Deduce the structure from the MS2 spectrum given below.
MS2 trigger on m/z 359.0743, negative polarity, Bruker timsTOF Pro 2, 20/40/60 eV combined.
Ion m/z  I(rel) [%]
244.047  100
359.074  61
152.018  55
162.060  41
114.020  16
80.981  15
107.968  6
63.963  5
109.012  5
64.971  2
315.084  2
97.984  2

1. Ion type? [M-H]-
2. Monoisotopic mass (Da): 360.0814
3. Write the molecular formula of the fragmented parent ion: C14H19N2O5S2-
4. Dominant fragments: 244.047 C10H14NO2S2-, 162.060 C6H12NO2S-, 152.018 C7H6NOS-
5. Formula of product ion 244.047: C10H14NO2S2-
6. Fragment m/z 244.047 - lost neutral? C4H5NO3
7. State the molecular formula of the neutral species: C14H20N2O5S2
8. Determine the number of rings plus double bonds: 6
9. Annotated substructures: carboxylic acid, amide, sulfonamide, piperidine, thiophene
10. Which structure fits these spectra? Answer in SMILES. CC1CCN(S(=O)(=O)c2ccc(C(=O)NC(C)C(=O)O)s2)CC1
